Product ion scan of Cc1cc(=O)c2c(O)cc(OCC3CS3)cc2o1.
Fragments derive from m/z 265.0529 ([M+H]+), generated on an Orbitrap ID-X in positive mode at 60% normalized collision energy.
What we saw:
strong (>30%): 44.9793 [CHS+] 73.0105 [C3H5S+]
weak (<5%): 61.0105 [C2H5S+] 193.0500 [C10H9O4+]
